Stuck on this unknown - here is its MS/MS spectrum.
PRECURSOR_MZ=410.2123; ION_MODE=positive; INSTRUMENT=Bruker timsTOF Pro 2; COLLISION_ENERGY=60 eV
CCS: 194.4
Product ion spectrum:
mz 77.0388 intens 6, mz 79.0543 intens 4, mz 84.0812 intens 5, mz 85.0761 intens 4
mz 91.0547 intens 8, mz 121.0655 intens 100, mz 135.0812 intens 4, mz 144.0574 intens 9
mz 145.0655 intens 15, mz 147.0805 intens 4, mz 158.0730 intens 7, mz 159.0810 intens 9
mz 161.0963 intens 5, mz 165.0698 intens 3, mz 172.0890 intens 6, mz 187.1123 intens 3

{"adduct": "[M+H]+", "precursor_ion": "C20H32N3O4S+", "formula": "C20H31N3O4S", "rdbe": "7", "groups": "amide; methoxy; tertiary amine; sulfonamide; benzene ring; piperazine", "smiles": "COc1ccc(C2CCCCCN2CC(=O)N2CCN(S(C)(=O)=O)CC2)cc1"}
